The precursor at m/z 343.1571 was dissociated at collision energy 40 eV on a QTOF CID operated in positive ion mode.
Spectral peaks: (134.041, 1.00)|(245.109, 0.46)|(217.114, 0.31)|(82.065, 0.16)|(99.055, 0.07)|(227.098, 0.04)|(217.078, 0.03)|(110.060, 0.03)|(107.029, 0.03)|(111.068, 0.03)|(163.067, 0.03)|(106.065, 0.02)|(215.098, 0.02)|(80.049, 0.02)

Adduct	[M+H]+
Formula	C18H19FN4O2
Smiles	Cc1cc(NC(=O)C2CCN(Cc3ccc(C#N)cc3F)CC2)no1
